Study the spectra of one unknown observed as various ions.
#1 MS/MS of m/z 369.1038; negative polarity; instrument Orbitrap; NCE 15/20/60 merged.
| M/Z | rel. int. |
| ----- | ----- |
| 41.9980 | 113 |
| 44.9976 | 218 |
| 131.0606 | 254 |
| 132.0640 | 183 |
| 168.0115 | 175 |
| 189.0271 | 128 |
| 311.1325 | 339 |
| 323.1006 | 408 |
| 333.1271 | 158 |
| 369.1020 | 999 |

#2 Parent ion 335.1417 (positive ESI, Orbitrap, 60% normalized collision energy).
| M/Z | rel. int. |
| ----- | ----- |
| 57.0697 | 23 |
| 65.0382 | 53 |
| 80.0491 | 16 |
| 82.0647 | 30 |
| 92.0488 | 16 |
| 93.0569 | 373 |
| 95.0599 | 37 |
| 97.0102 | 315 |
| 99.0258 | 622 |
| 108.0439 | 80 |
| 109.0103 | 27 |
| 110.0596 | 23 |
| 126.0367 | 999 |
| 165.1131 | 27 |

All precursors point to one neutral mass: 334.1344 from 369.1038 as [M+Cl]-; 334.1344 from 335.1417 as [M+H]+.
Formula	C17H22N2O3S
Fragments	from the [M+H]+ precursor, 126.0367 C6H8NS+; 108.0439 C6H6NO+; 99.0258 C5H7S+; 97.0102 C5H5S+; 93.0569 C6H7N+
Smiles	CCCCOc1ccc(NC(=O)NCC(O)c2cccs2)cc1
